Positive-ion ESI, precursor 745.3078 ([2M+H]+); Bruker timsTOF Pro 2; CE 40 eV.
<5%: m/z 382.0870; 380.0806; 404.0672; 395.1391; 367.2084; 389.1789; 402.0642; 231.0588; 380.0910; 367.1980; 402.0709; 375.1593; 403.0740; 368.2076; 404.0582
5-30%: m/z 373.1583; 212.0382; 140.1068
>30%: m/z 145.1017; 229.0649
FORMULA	C20H24N2O3S
SMILES	Cc1cc(S(N)(=O)=O)cc(C(=O)NC2CC(C)(C)c3ccccc32)c1C
